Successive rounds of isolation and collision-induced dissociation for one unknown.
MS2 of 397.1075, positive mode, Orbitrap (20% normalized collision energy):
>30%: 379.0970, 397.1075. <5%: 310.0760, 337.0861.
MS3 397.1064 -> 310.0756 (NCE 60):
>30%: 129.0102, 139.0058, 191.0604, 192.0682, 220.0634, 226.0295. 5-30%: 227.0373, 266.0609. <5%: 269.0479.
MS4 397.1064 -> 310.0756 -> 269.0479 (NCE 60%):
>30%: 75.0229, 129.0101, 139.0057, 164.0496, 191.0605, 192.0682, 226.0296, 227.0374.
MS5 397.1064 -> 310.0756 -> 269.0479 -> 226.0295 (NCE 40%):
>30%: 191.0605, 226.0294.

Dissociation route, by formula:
C20H18ClN4O3+ -(C3H5NO2)-> C17H13ClN3O+ -(C2H3N)-> C15H10ClN2O+ -(C2H3O)-> C13H7ClN2+
adduct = [M+H]+
formula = C20H17ClN4O3
smiles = COc1ccc2c(c1)C(c1ccc(Cl)cc1)=NC(CC(=O)O)c1nnc(C)n1-2
name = I-BET762 carboxylic acid
